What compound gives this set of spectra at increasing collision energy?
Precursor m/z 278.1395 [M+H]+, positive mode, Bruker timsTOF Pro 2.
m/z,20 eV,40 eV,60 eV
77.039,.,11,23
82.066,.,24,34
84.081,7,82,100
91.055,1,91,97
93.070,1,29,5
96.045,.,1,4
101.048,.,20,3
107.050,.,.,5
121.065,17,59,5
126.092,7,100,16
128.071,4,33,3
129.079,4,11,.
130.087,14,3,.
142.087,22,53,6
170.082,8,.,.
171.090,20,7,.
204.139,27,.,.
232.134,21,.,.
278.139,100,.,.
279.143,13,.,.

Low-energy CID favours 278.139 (C15H20NO4+), whereas high-energy CID favours 84.081 (C5H10N+).
Question: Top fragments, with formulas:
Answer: 232.134 C14H18NO2+; 204.139 C13H18NO+; 171.090 C8H13NO3+; 142.087 C7H12NO2+; 130.087 C6H12NO2+; 129.079 C6H11NO2+; 128.071 C6H10NO2+; 126.092 C7H12NO+
Question: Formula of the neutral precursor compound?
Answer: C15H19NO4
Question: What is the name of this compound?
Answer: 3-methyl-1-[2-(4-methylphenoxy)acetyl]pyrrolidine-3-carboxylic acid
Question: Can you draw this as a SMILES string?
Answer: Cc1ccc(OCC(=O)N2CCC(C)(C(=O)O)C2)cc1
